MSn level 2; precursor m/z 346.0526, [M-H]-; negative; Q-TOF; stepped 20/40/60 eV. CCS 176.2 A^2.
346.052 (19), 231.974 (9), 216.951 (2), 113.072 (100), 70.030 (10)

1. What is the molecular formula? C14H16Cl2FN3O2
2. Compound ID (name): N1-[1-(2,4-dichloro-5-fluorophenyl)ethyl]pyrrolidine-1,3-dicarboxamide
3. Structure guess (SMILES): CC(NC(=O)N1CCC(C(N)=O)C1)c1cc(F)c(Cl)cc1Cl
